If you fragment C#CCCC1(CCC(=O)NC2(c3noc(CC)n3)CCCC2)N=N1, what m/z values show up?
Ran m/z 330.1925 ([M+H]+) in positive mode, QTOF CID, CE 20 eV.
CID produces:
strong (>30%): 165.1032 138.0919 109.0764 84.0809
medium (5-30%): 204.1389 182.1294 95.0857 93.0702 91.0544 79.0545 77.0386
CCS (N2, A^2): 173.3
